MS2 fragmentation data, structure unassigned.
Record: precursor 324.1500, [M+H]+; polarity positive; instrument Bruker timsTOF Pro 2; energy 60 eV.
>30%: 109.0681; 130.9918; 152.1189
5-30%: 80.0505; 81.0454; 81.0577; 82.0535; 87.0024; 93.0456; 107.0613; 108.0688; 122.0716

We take [M+H]+, so the intact neutral weighs 324.1500 - 1.0073 = 323.1427 Da.
With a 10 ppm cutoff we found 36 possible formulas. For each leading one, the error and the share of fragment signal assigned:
C14H18F5N3 +2.0 ppm, 100%
C11H20ClF2N7 -3.0 ppm, 100%
C14H21N5O2S +3.5 ppm, 100%
C11H19F2N5O4 +6.8 ppm, 100%
C13H20F3N3O3 -9.1 ppm, 100%
Coverage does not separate C14H21N5O2S from C14H18F5N3; the formula is C14H21N5O2S (+3.5 ppm, RDBE 7).
So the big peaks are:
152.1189 C8H14N3+, loss of C6H8N2O2S
130.9918 C3H3N2O2S+, loss of C11H19N3
122.0716 C6H8N3+, loss of C8H14N2O2S
108.0688 C6H8N2+, loss of C8H14N3O2S
107.0613 C6H7N2+, loss of C8H15N3O2S
87.0024 C2H3N2S+, loss of C12H19N3O2
80.0505 C5H6N+, loss of C9H16N4O2S
Fragment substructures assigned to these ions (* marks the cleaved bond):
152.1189 *Nc1nccc(CCCC)n1
130.9918 *n1cnc(S(*)(=O)=O)c1
122.0716 *CCc1ccnc(N*)n1
108.0688 *c1cn(C(C)C)cn1
The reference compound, CCCCc1ccnc(NS(=O)(=O)c2cn(C(C)C)cn2)n1, has the formula C14H21N5O2S.
Remember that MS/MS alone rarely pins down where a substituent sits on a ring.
